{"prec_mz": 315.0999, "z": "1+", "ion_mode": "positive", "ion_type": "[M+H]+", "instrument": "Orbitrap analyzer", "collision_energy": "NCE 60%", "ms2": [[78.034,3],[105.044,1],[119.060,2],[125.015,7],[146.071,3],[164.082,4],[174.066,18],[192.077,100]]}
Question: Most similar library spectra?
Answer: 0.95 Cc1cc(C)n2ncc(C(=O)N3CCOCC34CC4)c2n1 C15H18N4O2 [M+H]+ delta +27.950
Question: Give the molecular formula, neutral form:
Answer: C16H15ClN4O
Question: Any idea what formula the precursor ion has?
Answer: C16H16ClN4O+
Question: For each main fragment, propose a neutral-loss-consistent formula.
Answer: 174.066 C9H8N3O+; 146.071 C8H8N3+; 125.015 C7H6Cl+
Question: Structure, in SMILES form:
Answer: Cc1cc(C)n2ncc(C(=O)NCc3ccc(Cl)cc3)c2n1
